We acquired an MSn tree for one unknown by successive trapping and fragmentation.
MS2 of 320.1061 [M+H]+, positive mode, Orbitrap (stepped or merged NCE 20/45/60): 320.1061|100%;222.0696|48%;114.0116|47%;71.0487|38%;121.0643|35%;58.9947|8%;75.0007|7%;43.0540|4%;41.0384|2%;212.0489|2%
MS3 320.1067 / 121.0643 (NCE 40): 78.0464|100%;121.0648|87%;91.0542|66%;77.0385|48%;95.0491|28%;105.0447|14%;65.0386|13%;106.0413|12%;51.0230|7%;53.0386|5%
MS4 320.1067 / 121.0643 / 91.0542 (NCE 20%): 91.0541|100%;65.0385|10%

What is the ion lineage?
C15H18N3O3S+, minus C7H9N3O2S gives C8H9O+, minus CH2O gives C7H7+
{"formula": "C15H17N3O3S", "name": "N-[5-(4-methoxybenzyl)-1,3,4-thiadiazol-2-yl]tetrahydro-2-furancarboxamide", "smiles": "COc1ccc(Cc2nnc(NC(=O)C3CCCO3)s2)cc1"}
